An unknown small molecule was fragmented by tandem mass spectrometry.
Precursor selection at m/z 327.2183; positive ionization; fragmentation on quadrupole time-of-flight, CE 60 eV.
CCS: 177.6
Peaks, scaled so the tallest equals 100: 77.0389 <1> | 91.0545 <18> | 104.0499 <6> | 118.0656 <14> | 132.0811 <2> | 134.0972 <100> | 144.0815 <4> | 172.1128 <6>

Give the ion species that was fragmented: [M+H]+. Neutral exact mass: 326.2107. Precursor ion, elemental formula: C19H27N4O+. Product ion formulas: 134.0972 C9H12N+, 118.0656 C8H8N+, 91.0545 C7H7+. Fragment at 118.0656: C8H8N+. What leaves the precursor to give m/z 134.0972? C10H15N3O. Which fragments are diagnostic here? 91.0545 = benzyl/tropylium. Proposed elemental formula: C19H26N4O. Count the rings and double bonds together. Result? 9. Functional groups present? amide, tertiary amine, benzene ring, piperidine, pyrazole. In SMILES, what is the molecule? Cc1cnn(C2CCCN(C(=O)C(c3ccccc3)N(C)C)C2)c1.
